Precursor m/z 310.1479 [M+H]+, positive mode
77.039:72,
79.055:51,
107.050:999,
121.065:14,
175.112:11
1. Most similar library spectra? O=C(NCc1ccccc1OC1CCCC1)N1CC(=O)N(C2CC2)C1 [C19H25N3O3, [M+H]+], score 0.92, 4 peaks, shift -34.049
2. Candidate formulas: C14H17F2N5O (+1.6 ppm), C11H18F3N5O2 (-2.1 ppm), C16H23NO3S (+2.5 ppm), C12H23NO8 (-5.6 ppm), C8H20ClN9O2 (-7.2 ppm); 25 CHNOPSFCl formulas within 10 ppm
3. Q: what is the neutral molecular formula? C16H23NO3S
4. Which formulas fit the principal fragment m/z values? 107.050 C7H7O+, 79.055 C6H7+, 77.039 C6H5+
5. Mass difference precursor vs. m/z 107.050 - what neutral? C9H17NO2S
6. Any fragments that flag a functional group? 77.039 = phenyl
7. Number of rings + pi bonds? 6
8. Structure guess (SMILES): O=S1(=O)CCN(Cc2ccccc2OC2CCCC2)CC1
9. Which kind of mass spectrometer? Bruker timsTOF Pro 2
10. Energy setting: 40 eV
11. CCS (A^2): 170.7
